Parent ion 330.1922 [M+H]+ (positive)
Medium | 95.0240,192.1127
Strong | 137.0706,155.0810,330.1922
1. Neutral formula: C17H23N5O2
2. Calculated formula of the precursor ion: C17H24N5O2+
3. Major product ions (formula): 192.1127 C10H14N3O+, 137.0706 C7H9N2O+, 95.0240 C4H3N2O+
4. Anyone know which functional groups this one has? amide; pyridine; morpholine; pyrazole
5. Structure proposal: CC(C)n1ccc(C(=O)N(C)c2ccc(N3CCOCC3)nc2)n1
6. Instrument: Orbitrap ID-X
7. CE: NCE 30
